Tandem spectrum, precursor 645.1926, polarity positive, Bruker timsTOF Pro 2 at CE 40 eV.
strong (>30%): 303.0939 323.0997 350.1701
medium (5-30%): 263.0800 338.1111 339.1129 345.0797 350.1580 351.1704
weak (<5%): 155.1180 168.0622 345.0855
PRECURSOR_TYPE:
[2M+H]+
MONOISOTOPIC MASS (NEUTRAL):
322.0929
Neutral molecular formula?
C16H13F3N2O2
Which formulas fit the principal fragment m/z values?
323.0997 C16H14F3N2O2+; 303.0939 C16H13F2N2O2+
Elucidated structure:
CC(=O)Nc1cccc(NC(=O)c2ccccc2C(F)(F)F)c1
